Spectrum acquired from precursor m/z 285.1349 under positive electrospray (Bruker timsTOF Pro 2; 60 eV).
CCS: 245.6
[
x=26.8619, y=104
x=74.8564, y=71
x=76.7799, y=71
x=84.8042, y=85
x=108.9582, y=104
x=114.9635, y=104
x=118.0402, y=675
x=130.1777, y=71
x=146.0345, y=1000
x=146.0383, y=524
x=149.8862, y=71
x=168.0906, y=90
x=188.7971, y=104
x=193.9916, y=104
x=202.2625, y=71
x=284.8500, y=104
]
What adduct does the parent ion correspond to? [M+H]+
Anyone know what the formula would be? C15H16N4O2
Give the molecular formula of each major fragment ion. 118.0402 C6H4N3+
What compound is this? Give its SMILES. O=C(c1cnn2ccncc12)N1CC2CC3CC2C1C3O
